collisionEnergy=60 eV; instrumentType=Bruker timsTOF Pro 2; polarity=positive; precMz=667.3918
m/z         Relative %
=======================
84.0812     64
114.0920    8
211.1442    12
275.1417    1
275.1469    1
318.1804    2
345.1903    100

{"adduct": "[2M+Na]+", "neutral_mass": "322.2005", "formula": "C16H26N4O3", "smiles": "CCCc1nc(CN2CC(OC)CC2C(=O)N2CCCC2)no1"}
